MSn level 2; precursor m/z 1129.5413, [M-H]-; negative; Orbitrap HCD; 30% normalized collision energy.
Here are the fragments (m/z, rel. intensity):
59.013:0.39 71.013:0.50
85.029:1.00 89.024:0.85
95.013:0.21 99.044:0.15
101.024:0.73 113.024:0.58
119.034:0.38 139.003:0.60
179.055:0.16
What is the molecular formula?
C55H86O24
Groups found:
carboxylic acid, ester, alcohol, glycoside
Can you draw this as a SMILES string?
CC=C(C)C(=O)OC1C(OC(C)=O)C2(CO)C(O)CC3(C)C(=CCC4C5(C)CCC(OC6OC(C(=O)O)C(OC7OC(CO)C(O)C(O)C7O)C(O)C6OC6OC(CO)C(O)C(O)C6O)C(C)(CO)C5CCC43C)C2CC1(C)C
Which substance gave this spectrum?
beta-Escin
Genus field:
Aesculus
